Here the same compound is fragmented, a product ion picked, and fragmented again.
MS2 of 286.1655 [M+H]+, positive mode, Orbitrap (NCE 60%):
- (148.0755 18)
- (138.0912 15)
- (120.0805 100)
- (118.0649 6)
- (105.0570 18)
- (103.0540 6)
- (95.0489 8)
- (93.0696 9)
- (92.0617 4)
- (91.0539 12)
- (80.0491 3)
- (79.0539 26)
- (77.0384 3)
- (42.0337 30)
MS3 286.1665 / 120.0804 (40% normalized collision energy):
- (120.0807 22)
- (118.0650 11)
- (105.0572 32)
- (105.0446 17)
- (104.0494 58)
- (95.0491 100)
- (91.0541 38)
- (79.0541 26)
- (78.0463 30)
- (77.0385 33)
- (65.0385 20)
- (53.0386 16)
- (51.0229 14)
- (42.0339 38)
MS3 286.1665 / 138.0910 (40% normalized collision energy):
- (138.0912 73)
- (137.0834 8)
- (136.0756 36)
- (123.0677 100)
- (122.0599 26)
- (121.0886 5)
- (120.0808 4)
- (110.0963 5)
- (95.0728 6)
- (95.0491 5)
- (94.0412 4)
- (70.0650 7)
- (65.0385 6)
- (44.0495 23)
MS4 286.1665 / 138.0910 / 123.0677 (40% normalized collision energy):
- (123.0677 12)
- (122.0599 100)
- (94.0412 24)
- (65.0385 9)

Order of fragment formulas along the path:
C15H20N5O+, minus C7H10N4O gives C8H10N+
{"formula": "C15H19N5O", "smiles": "Cc1nnc(NC(=O)c2cccc(N(C)C)c2)n1C1CC1"}
